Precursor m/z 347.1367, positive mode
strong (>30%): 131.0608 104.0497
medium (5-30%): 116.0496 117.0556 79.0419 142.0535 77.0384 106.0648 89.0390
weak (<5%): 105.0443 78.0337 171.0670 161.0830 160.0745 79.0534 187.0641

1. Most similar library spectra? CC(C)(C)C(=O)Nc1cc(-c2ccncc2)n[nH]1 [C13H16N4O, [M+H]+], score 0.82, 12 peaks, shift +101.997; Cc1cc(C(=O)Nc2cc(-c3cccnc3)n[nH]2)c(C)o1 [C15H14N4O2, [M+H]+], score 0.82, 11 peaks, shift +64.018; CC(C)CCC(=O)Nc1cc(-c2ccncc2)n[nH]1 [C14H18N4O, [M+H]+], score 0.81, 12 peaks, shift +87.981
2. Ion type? [M+H]+
3. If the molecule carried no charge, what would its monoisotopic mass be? 346.1291
4. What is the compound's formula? C17H14N8O
5. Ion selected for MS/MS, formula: C17H15N8O+
6. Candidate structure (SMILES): O=C(Cc1ccc(-n2cnnn2)cc1)Nc1cc(-c2ccncc2)n[nH]1
7. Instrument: Bruker timsTOF Pro 2
8. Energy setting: 60 eV
9. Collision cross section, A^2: 196.7
